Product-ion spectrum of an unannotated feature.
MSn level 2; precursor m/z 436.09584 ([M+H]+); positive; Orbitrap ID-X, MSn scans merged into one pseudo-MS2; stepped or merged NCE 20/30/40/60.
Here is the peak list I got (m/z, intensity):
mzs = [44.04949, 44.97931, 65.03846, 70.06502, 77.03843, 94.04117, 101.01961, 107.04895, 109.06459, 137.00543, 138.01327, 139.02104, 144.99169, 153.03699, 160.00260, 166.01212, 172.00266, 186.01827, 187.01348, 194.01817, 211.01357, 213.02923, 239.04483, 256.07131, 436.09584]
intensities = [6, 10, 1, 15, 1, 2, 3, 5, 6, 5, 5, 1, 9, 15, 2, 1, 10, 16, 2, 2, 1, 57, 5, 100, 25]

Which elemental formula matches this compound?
C20H19F2N3O2S2
Structure, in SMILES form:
COc1ccc(SCC(=O)N2CCN(c3nc4c(F)cc(F)cc4s3)CC2)cc1
